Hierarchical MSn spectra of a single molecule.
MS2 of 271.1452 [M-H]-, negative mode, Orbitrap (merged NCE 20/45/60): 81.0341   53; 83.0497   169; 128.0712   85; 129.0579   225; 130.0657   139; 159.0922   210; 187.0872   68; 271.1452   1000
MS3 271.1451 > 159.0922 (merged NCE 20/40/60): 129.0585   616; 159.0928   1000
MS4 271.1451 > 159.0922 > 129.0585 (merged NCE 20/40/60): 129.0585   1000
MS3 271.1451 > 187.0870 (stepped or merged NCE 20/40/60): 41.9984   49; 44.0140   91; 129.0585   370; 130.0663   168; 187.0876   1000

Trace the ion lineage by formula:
C16H19N2O2- -(C6H8O2)-> C10H11N2- -(CH4N)-> C9H7N-
C16H19N2O2- -(C5H8O)-> C11H11N2O-
What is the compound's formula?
C16H20N2O2
Structure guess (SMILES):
O=C(NCCc1ccc2[nH]ccc2c1)C1(O)CCCC1
